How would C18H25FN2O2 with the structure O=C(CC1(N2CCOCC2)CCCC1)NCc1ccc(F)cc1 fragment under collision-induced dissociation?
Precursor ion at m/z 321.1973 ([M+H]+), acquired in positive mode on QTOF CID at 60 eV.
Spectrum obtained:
TALL	154.1233 [C9H16NO+], 109.0453 [C7H6F+]
MEDIUM	110.0973 [C7H12N+], 88.0766 [C4H10NO+], 83.0301
SHORT	126.0918 [C7H12NO+], 70.0662 [C4H8N+]
